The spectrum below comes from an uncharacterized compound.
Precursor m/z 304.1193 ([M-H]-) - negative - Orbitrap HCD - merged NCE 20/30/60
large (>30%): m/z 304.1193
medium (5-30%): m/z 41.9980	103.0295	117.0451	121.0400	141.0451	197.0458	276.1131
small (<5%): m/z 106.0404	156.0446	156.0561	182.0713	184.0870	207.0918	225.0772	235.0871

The [M-H]- assignment implies a neutral mass of 304.1193 + 1.0073 = 305.1266 Da.
15 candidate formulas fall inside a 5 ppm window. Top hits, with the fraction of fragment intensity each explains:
C9H19N7O3S -1.4 ppm, 74%
C9H16F5N5O -3.0 ppm, 50%
C17H15N5O -3.6 ppm, 100%
C10H20N5O4P +4.2 ppm, 67%
C9H17ClFN9 -4.5 ppm, 51%
Of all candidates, C17H15N5O explains the product ions best (-3.6 ppm, RDBE 13).
Explaining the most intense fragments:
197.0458 C10H5N4O-, loss of C7H9N
141.0451 C9H5N2-, loss of C8H9N3O
121.0400 C6H5N2O-, loss of C11H9N3
103.0295 C6H3N2-, loss of C11H11N3O
41.9980 CNO-, loss of C16H14N4; cyanate
Solution: N'-[(4-methyl-1-phenyl-1H-pyrazol-3-yl)methylene]isonicotinohydrazide (C17H15N5O), SMILES N(N=Cc1nn(-c2ccccc2)cc1C)C(=O)c1ccncc1.
